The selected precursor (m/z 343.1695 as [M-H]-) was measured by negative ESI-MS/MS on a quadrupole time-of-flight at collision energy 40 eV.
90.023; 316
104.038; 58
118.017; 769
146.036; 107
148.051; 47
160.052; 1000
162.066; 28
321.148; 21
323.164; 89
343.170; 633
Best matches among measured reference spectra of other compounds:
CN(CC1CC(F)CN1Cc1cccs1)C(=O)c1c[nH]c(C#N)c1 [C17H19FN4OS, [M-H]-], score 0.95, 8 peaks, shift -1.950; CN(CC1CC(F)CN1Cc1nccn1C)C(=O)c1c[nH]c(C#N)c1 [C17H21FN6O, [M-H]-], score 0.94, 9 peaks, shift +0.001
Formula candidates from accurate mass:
C16H28N2O4S (-0.6 ppm), C9H23ClF2N10 (+1.2 ppm), C17H21FN6O (+2.0 ppm), C16H25FN2O5 (+5.9 ppm), C17H26F2N2OS (+9.8 ppm); 51 CHNOPSFCl formulas within 10 ppm
Elemental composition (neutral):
C17H21FN6O
Give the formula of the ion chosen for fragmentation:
C17H20FN6O-
Main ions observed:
323.164 C17H19N6O-; 160.052 C8H6N3O-; 146.036 C7H4N3O-
RDBE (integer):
10
Best-matching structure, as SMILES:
c1[nH]c(C#N)cc1C(=O)N(C)CC1CC(F)CN1Cc1ccnn1C
